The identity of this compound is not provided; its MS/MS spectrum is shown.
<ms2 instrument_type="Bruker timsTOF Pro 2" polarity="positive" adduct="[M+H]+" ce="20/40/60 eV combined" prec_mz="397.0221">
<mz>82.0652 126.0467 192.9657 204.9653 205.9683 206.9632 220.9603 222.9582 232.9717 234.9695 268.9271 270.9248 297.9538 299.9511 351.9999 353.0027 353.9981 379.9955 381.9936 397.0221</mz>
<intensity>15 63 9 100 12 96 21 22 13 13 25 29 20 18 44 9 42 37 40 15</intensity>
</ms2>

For [M+H]+ the neutral molecule weighs 397.0221 - 1.0073 = 396.0148.
Allowing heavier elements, C16H17BrN2O3S fits at +1.3 ppm (RDBE 9).
Working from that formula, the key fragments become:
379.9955 C16H15BrNO3S+, loss of ammonia (H3N)
351.9999 C15H15BrNO2S+, loss of formamide (or NH3 + CO) (CH3NO)
297.9538 C11H9BrNO2S+, loss of C5H9NO
268.9271 C10H6BrO2S+, loss of C6H12N2O
204.9653 C10H6Br+, loss of C6H12N2O3S
126.0467 C10H6+, loss of C6H12BrN2O3S
82.0652 C5H8N+, loss of C11H10BrNO3S
Fragment-to-structure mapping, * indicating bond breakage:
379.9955 *C(=O)C1CCN(S(=O)(=O)c2ccc(Br)c3ccccc23)CC1
351.9999 *C1CCN(S(=O)(=O)c2ccc(Br)c3ccccc23)CC1
268.9271 *S(=O)(=O)c1ccc(Br)c2ccccc12
204.9653 *c1ccc(Br)c2ccccc12
Compound: NC(=O)C1CCN(S(=O)(=O)c2ccc(Br)c3ccccc23)CC1; Formula: C16H17BrN2O3S
